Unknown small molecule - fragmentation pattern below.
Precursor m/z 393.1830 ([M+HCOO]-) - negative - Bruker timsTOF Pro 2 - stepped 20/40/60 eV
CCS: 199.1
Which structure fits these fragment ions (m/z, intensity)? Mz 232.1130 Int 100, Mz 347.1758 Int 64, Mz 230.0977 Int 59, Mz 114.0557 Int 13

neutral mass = 348.1838
precursor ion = C23H25N2O4-
fragments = 347.1758 C22H23N2O2-, 232.1130 C17H14N-, 230.0977 C17H12N-
neutral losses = CH2O2 (formic acid from the adduct) to 347.1758
formula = C22H24N2O2
rdbe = 12
groups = amide; alcohol; benzene ring; pyridine
smiles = Cc1nc2ccccc2c(-c2ccccc2)c1CC(=O)NC(C)(C)CO
name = N-(1-hydroxy-2-methylpropan-2-yl)-2-(2-methyl-4-phenylquinolin-3-yl)acetamide
